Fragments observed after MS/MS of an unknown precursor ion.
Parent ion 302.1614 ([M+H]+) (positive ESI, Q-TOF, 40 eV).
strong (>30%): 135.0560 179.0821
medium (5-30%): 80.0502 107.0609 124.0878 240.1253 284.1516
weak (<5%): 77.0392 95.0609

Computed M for [M+H]+: 302.1614 - 1.0073 = 301.1541
Within 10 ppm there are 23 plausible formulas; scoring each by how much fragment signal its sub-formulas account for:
C15H19N5O2 +0.8 ppm, 100%
C12H20FN5O3 -3.0 ppm, 100%
C13H24N3O3P -4.7 ppm, 100%
Result: C15H19N5O2 (+0.8 ppm, RDBE 9). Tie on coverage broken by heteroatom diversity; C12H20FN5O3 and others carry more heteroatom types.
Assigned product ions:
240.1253 C13H14N5+, loss of C2H6O2
179.0821 C9H11N2O2+, loss of C6H9N3
135.0560 C7H7N2O+, loss of C8H13N3O
124.0878 C6H10N3+, loss of C9H10N2O2
107.0609 C6H7N2+, loss of C9H13N3O2
Substructure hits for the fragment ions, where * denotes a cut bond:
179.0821 *C(=O)c1n[nH]c2c1CC(C)OC2C
124.0878 *NCc1ncc(C)cn1
107.0609 *Cc1ncc(C)cn1
Formula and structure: C15H19N5O2; Cc1cnc(CNC(=O)c2n[nH]c3c2CC(C)OC3C)nc1
